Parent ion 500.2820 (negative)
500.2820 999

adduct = [M-H]-
candidate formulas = C22H38ClF2N9 (-2.8 ppm), C30H41F2NOS (+3.2 ppm), C19H41F2N7O4S (-3.2 ppm), C29H43NO4S (-4.0 ppm), C21H45ClFN5O3S (-4.6 ppm); 59 CHNOPSFCl formulas within 5 ppm
formula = C29H43NO4S
instrument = Orbitrap ID-X
collision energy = 20% (normalized)
